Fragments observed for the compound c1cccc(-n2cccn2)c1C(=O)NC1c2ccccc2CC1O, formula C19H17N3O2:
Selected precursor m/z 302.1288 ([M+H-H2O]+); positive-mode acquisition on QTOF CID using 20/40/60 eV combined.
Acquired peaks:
Peak m/z | rel_int
:--- | :---
77.0384 | 123
79.0541 | 132
89.0386 | 34
91.0542 | 80
102.0340 | 52
103.0543 | 99
105.0701 | 370
115.0545 | 147
116.0507 | 112
129.0447 | 45
133.0653 | 907
143.0605 | 92
153.0449 | 24
170.0719 | 1000
171.0556 | 138
302.1291 | 355
Ion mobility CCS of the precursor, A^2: 164.5
